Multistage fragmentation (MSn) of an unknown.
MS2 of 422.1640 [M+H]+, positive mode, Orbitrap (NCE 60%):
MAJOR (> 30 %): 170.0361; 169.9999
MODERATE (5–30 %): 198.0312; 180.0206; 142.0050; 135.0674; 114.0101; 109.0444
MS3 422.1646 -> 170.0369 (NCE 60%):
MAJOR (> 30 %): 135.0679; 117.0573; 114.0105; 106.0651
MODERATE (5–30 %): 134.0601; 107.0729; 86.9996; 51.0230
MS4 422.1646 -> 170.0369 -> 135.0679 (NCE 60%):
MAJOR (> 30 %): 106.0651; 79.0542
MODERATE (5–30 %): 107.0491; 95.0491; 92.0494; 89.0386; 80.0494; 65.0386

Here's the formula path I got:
C21H26ClFN3O3+ -(C13H17FN2O2)-> C8H9ClNO+ -(Cl)-> C8H9NO+
1. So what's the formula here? C21H25ClFN3O3
2. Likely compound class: Aminophenyl ethers
3. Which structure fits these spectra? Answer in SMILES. CCOc1cc(N)c(Cl)cc1C(=O)NCC1CN(Cc2ccc(F)cc2)CCO1
4. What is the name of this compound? Mosapride
